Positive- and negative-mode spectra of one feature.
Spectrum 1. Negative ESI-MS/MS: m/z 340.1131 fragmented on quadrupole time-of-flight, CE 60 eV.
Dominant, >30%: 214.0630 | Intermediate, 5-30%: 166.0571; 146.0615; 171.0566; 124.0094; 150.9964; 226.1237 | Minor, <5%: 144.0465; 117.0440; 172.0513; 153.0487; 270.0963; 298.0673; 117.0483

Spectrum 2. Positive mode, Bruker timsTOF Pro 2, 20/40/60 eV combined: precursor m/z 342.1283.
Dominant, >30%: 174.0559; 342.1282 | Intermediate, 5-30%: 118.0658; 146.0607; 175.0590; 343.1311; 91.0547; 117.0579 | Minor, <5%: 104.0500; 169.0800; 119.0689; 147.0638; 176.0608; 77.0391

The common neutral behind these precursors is 341.1204 from 340.1131 as [M-H]-; 341.1210 from 342.1283 as [M+H]+.
- Which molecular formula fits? C18H19N3O2S
- Give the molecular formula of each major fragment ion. from the [M-H]- precursor, 171.0566 C10H7N2O-; 166.0571 C8H10N2S-; 150.9964 C6H3N2OS-; 146.0615 C9H8NO-; 124.0094 C5H4N2S-
- Putative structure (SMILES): CC1CCc2nc(NC(=O)c3ccc4c(c3)CCC(=O)N4)sc2C1
